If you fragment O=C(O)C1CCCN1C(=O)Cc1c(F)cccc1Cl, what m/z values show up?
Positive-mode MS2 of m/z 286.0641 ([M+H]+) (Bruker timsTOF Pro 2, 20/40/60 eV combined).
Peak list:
70.066  0.14
107.030  0.08
108.037  0.05
116.071  0.22
116.991  0.03
143.007  1.00
240.060  0.22
286.065  0.12
